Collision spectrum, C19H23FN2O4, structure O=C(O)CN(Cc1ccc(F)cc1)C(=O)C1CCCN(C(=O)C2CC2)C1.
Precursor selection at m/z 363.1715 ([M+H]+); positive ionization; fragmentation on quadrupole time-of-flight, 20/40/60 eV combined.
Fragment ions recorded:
strong (>30%): 84.082 [C5H10N+] 109.045 [C7H6F+] 112.076 [C6H10NO+] 152.108 [C9H14NO+] 180.102 [C10H14NO2+] 363.172 [C19H24FN2O4+]
medium (5-30%): 83.030 185.093 198.113 295.146 [C15H20FN2O3+] 345.162 [C19H22FN2O3+]
weak (<5%): 69.035 [C4H5O+] 110.060 [C6H8NO+] 130.087 [C6H12NO2+] 253.121
Ion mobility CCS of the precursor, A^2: 184.8
